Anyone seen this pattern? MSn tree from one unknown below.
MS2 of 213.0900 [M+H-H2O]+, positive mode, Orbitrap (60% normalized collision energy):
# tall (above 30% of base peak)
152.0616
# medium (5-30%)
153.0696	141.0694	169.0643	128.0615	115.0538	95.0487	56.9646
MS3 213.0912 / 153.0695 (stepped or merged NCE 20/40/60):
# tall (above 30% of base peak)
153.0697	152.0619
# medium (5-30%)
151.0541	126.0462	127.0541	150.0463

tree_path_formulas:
C14H13O2+, minus C2H4O2 gives C12H9+
formula: C14H14O3
class: Phenylpropanoids and polyketides > Kavalactones
name: Kawain
smiles: COC1=CC(=O)OC(C=Cc2ccccc2)C1
